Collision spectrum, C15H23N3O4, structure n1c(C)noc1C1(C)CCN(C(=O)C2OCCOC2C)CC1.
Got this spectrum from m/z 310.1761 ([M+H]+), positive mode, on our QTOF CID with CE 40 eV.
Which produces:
(101.0602 1.000)
(182.1293 0.436)
(136.1126 0.167)
(208.1084 0.155)
(165.1026 0.154)
(98.0970 0.146)
(96.0818 0.107)
(81.0703 0.074)
(164.1071 0.065)
(108.0813 0.063)
(248.1395 0.050)
(87.0443 0.048)
CCS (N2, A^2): 171.9
